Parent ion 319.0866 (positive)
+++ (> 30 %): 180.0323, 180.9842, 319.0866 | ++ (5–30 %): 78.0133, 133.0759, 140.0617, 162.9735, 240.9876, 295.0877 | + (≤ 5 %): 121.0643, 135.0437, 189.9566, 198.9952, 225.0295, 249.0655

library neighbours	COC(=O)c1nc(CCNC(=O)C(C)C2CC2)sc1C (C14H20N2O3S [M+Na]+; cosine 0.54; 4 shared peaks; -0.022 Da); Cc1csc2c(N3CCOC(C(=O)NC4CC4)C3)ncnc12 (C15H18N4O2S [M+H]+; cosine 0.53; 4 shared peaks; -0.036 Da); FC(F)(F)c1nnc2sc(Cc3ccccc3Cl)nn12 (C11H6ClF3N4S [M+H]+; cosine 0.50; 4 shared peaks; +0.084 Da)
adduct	[M+H]+
neutral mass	318.0796
formula	C14H12ClFN6
precursor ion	C14H13ClFN6+
fragments	180.0323 C8H7ClN3+; 140.0617 C6H7FN3+; 133.0759 C8H9N2+
groups	nitrile, pyridine, piperazine, pyrimidine, aryl fluoride, aryl chloride
smiles	N1(c2ncc(C#N)cc2Cl)CCN(c2ncc(F)cn2)CC1
instrument	Orbitrap ID-X
collision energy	NCE 20%
